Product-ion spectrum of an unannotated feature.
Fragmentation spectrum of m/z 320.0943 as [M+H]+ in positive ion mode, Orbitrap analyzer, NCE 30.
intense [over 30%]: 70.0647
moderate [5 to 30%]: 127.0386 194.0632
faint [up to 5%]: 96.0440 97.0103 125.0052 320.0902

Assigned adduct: [M+H]+. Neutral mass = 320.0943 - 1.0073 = 319.0870 Da.
Candidate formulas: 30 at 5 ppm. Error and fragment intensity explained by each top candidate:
C10H18N5O3PS +0.7 ppm, 100%
C14H19F2NOS2 -1.8 ppm, 100%
C16H17NO4S -2.5 ppm, 100%
Equal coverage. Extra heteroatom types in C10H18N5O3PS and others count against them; C16H17NO4S stands (-2.5 ppm, RDBE 9).
Main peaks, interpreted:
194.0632 C10H12NOS+, loss of C6H6O3
127.0386 C6H7O3+, loss of C10H11NOS
125.0052 C6H5OS+, loss of C10H13NO3
70.0647 C4H8N+, loss of C12H10O4S; pyrrolinium (proline/pyrrolidine immonium)
Product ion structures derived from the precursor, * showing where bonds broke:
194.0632 *C1CCN(C(=O)Cc2cccs2)C1
127.0386 *Oc1cc(C)oc(=O)c1
125.0052 *C(=O)Cc1cccs1
70.0647 *C1CCN(*)C1
Structure: O=C(Cc1cccs1)N1CCC(Oc2cc(C)oc(=O)c2)C1 (C16H17NO4S).
